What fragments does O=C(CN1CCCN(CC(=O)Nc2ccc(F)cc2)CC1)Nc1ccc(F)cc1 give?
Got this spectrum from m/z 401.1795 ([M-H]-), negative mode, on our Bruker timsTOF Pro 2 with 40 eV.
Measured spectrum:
**Faint, 0-5%** 179.0624 [C9H8FN2O-] / 207.0945 / 250.1332 / 250.1369 / 290.1274 / 290.1332
**Moderate, 5-30%** 82.0306 / 167.0633 / 193.0777 / 262.1373 / 401.1795 [C21H23F2N4O2-]
**Intense, 30-100%** 110.0421 / 234.1054 [C12H13FN3O-] / 264.1525
